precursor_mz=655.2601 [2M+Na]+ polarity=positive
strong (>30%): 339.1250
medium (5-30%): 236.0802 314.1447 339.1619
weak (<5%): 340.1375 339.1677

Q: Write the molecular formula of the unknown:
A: C16H20N4OS
Q: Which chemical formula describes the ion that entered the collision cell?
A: C32H40N8NaO2S2+
Q: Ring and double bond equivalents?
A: 9
Q: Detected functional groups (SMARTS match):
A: urea, thioether, benzene ring, pyrazole
Q: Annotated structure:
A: O=C(NCCc1ccn(-c2ccccc2)n1)N1CCSCC1
Q: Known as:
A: N-[2-(1-phenyl-1H-pyrazol-3-yl)ethyl]thiomorpholine-4-carboxamide
Q: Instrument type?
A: Bruker timsTOF Pro 2
Q: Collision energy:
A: 60 eV
Q: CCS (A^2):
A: 239.6
